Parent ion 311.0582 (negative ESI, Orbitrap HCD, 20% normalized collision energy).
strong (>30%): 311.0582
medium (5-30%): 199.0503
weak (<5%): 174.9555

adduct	[M-H]-
formula	C17H13ClN2O2
precursor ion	C17H12ClN2O2-
smiles	O=C(NCc1cncc(-c2ccco2)c1)c1cccc(Cl)c1
